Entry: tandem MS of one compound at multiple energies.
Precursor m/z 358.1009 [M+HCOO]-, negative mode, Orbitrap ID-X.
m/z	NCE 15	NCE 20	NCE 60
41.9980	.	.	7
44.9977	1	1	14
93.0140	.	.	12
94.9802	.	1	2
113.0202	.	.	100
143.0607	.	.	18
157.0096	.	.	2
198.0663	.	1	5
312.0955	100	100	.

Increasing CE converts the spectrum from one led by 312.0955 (C17H12F2N3O-) to one led by 113.0202 (C6H3F2-).
What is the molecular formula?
C17H13F2N3O
2D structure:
c1(F)ccc(C(=O)NCc2ccc(-n3ccnc3)cc2)cc1F
Putative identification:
3,4-DIFLUORO-N-{[4-(1H-IMIDAZOL-1-YL)PHENYL]METHYL}BENZAMIDE
